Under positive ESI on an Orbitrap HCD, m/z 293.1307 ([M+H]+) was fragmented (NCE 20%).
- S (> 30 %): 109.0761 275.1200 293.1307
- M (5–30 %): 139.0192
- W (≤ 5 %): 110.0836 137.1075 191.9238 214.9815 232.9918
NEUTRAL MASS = 292.1223
FORMULA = C15H17FN2O3
FRAGMENTS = 275.1200 C15H16FN2O2+; 139.0192 C7H4FO2+; 137.1075 C8H13N2+; 109.0761 C6H9N2+
CLASS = Benzenoids > Benzene and substituted derivatives > Benzoic acids and derivatives
GROUPS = carboxylic acid; benzene ring; pyrazole; aryl fluoride
SMILES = Cc1n[nH]c(C)c1CCCOc1cc(C(=O)O)ccc1F
NAME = Acoramidis
